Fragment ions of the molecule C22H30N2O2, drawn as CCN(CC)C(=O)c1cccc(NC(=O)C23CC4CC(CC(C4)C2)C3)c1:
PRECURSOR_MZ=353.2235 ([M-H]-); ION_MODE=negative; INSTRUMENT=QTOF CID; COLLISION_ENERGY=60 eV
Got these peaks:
s [>30%]: 178.124; 253.148; 325.192; 337.192; 353.224. m [5-30%]: 118.030; 192.103; 254.153; 309.161; 351.206. w [<5%]: 90.035; 189.066.
